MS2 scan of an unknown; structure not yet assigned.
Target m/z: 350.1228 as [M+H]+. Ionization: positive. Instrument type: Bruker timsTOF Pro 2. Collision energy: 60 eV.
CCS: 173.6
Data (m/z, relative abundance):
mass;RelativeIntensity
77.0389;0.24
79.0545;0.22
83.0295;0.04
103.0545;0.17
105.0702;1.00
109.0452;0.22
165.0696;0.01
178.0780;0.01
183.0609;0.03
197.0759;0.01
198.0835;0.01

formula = C18H20FNO3S
smiles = Fc1ccccc1CN(C)C(=O)CS(=O)(=O)Cc1ccccc1C
